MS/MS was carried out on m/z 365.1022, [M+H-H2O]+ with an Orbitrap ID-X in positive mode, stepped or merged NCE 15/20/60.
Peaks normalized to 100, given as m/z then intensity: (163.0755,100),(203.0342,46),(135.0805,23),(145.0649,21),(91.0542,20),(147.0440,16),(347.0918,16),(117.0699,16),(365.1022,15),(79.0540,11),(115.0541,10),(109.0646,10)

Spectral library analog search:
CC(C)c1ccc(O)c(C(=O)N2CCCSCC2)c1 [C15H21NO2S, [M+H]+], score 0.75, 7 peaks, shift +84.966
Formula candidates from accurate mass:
C21H18O7 (+0.6 ppm), C9H25Cl2N6O4P (+0.8 ppm), C11H20Cl2F4N6 (-2.0 ppm), C13H22F4O6S (-4.8 ppm); 82 CHNOPSFCl formulas within 5 ppm
What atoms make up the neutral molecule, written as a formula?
C21H18O7
Major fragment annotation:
203.0342 C11H7O4+, 163.0755 C10H11O2+, 145.0649 C10H9O+, 135.0805 C9H11O+, 91.0542 C7H7+
Which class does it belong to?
Furanocoumarins
Common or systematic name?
2',3'-Epoxyindicolactone
Suggested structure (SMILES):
CC1=CC(CC2(C)OC2COc2c3occc3cc3ccc(=O)oc23)OC1=O
